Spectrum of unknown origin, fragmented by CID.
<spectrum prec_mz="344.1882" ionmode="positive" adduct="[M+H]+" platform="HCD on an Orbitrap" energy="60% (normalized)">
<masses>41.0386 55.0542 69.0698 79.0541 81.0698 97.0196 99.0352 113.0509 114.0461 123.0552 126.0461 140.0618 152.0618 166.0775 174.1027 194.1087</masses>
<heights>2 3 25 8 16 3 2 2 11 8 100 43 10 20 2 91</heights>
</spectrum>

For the [M+H]+ case the neutral comes to 344.1882 - 1.0073 = 343.1809 Da.
Elemental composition C18H22FN5O (+0.2 ppm, RDBE 10), picked from 18 formulas within 5 ppm.
Explaining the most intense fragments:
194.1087 C10H13FN3+, loss of C8H10N2O
166.0775 C8H9FN3+, loss of C10H14N2O
140.0618 C6H7FN3+, loss of C12H16N2O
126.0461 C5H5FN3+, loss of C13H18N2O
69.0698 C5H9+, loss of C13H14FN5O
Assign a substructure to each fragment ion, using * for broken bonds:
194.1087 *CC1CCN(c2ncncc2F)CC1
166.0775 *CCN(CC*)c1ncncc1F
Correct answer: Fc1cncnc1N1CCC(COc2cc(C3CCC3)ncn2)CC1 with formula C18H22FN5O
